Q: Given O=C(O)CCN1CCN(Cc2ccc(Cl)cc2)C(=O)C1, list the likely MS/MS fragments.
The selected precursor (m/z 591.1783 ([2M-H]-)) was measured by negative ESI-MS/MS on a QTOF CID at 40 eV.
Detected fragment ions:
strong (>30%): 295.0857 [C14H16ClN2O3-]
medium (5-30%): 97.0414 [C4H5N2O-] 223.0650 [C11H12ClN2O-]
weak (<5%): 125.0158 [C7H6Cl-]
